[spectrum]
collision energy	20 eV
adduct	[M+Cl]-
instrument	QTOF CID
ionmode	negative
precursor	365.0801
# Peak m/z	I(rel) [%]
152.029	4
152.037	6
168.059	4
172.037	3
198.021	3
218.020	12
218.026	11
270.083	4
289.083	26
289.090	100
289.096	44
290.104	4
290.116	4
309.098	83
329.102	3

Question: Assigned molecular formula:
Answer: C14H14F4N4O
Question: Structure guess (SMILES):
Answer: Cc1cc(NC(=O)NC(c2ccc(F)cc2)C(F)(F)F)n(C)n1
